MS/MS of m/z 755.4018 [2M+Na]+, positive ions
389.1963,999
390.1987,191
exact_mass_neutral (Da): 366.2056. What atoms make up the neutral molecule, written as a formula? C21H26N4O2. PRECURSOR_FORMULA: C42H52N8NaO4+. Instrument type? Bruker timsTOF Pro 2. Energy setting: stepped 20/40/60 eV. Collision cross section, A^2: 287.8.
